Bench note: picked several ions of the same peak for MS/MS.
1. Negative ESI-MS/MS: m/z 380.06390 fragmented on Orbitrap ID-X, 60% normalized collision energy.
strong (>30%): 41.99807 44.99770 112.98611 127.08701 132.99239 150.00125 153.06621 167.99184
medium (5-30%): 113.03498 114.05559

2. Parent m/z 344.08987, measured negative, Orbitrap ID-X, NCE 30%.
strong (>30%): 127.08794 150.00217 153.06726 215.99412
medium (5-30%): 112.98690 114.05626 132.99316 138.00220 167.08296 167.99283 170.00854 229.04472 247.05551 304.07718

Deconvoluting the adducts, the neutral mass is 345.0945 from 380.06390 as [M+Cl]-; 345.0971 from 344.08987 as [M-H]-.
Q: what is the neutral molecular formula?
C14H17F2N3O3S
Which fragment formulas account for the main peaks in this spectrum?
from the [M-H]- precursor, 304.07718 C14H14N3O3S-; 215.99412 C8H4F2NO2S-; 153.06726 C7H9N2O2-; 150.00217 C7H4NOS-; 127.08794 C6H11N2O-
Structure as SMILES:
CNC(=O)C1CCCN1C(=O)CNC(=O)c1ccsc1C(F)F
